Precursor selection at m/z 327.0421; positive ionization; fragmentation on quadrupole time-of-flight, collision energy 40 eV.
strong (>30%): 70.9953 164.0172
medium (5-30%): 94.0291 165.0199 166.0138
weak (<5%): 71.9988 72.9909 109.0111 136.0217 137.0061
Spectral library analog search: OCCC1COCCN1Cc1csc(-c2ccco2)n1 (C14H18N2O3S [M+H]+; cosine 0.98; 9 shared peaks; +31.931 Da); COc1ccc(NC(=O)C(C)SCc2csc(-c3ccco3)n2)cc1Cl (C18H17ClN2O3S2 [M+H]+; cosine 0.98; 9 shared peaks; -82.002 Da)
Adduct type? [M+H]+
Predicted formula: C14H9F3N2O2S
Which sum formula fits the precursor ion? C14H10F3N2O2S+
Annotate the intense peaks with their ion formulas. 94.0291 C5H4NO+
What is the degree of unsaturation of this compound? 10
Predicted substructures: pyridine, furan, thiazole, trifluoromethyl
Structure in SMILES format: O=c1ccc(C(F)(F)F)cn1Cc1csc(-c2ccoc2)n1
Which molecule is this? 1-{[2-(furan-3-yl)-1,3-thiazol-4-yl]methyl}-5-(trifluoromethyl)-1,2-dihydropyridin-2-one
